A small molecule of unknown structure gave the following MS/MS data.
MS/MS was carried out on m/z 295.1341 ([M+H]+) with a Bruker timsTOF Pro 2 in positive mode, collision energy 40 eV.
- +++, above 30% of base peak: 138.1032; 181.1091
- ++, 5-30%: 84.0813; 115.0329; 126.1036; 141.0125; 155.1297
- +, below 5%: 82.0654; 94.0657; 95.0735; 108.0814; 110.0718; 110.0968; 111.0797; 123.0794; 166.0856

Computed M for [M+H]+: 295.1341 - 1.0073 = 294.1268
Within 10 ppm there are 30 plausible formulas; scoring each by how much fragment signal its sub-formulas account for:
C12H18N6OS +1.8 ppm, 100%
C9H19FN6O2S -2.0 ppm, 100%
C10H23N4O2PS -3.8 ppm, 100%
C9H16F2N6O3 +5.5 ppm, 100%
Tie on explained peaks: C12H18N6OS vs C9H16F2N6O3. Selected C12H18N6OS at +1.8 ppm, RDBE 7.
Fragment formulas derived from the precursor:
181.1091 C8H13N4O+, loss of C4H6N2S
166.0856 C7H10N4O+, loss of C5H9N2S
155.1297 C7H15N4+, loss of C5H4N2OS
141.0125 C5H5N2OS+, loss of C7H14N4
138.1032 C7H12N3+, loss of C5H7N3OS
126.1036 C6H12N3+, loss of C6H7N3OS
115.0329 C4H7N2S+, loss of C8H12N4O
Suggested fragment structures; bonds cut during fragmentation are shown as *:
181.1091 *C(=O)NCc1nnc(C(C)C)n1C
155.1297 *NCc1nnc(C(C)C)n1C
141.0125 *C(=O)Nc1nc(C)cs1
138.1032 *Cc1nnc(C(C)C)n1C
Best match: 1-(4-methyl-1,3-thiazol-2-yl)-3-{[4-methyl-5-(propan-2-yl)-4H-1,2,4-triazol-3-yl]methyl}urea (C12H18N6OS), SMILES Cc1csc(NC(=O)NCc2nnc(C(C)C)n2C)n1
